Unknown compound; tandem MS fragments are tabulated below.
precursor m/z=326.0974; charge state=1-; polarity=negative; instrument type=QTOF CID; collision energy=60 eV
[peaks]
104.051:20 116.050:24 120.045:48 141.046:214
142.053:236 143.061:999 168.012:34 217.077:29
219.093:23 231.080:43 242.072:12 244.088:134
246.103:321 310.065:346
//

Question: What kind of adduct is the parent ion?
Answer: [M-H]-
Question: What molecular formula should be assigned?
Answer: C17H17N3O2S
Question: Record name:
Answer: 3-(dimethylamino)-N-(quinolin-6-yl)benzene-1-sulfonamide
Question: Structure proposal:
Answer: CN(C)c1cccc(S(=O)(=O)Nc2ccc3ncccc3c2)c1
